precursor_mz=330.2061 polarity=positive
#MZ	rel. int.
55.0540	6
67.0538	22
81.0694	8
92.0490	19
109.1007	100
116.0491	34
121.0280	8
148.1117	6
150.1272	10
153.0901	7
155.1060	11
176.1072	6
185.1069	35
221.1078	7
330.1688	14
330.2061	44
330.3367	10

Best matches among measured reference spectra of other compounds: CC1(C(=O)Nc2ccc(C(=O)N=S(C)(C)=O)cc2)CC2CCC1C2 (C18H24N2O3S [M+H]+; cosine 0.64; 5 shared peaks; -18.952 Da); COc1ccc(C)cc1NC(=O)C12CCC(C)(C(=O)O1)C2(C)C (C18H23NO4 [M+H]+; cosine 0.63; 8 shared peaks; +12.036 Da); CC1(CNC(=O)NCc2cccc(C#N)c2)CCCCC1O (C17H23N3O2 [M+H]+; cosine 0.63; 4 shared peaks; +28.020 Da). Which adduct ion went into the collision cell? [M+H]+. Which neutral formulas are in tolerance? C20H27NO3 (-0.8 ppm), C11H29FN5O3P (-1.2 ppm), C15H30F3NOS (-3.6 ppm); 12 CHNOPSFCl formulas within 5 ppm. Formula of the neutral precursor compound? C20H27NO3. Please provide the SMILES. CCCCc1ccc(NC(=O)C23CCC(C)(C(=O)O2)C3(C)C)cc1. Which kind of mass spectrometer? Orbitrap ID-X. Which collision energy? stepped or merged NCE 20/30/60.
